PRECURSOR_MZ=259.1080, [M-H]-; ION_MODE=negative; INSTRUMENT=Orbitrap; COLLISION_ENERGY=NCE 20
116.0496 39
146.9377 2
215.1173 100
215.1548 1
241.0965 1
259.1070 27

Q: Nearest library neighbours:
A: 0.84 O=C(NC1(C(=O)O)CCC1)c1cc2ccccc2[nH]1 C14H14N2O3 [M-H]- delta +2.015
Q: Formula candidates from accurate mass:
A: C8H17N6O2P (+0.8 ppm), C12H18F2N2S (-2.3 ppm), C14H16N2O3 (-3.1 ppm); 10 CHNOPSFCl formulas within 5 ppm
Q: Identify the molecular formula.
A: C14H16N2O3
Q: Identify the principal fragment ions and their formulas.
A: 215.1173 C13H15N2O-; 116.0496 C8H6N-
Q: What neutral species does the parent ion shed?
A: CO2 (carbon dioxide) to 215.1173
Q: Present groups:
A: carboxylic acid; amide; benzene ring; indole
Q: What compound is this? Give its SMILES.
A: C(=O)(NC(CCC)C(=O)O)c1cc2ccccc2[nH]1
